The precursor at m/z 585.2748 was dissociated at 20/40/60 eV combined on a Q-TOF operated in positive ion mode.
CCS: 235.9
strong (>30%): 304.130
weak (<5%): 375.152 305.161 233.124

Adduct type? [2M+Na]+
Monoisotopic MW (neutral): 281.1416
Candidate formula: C18H19NO2
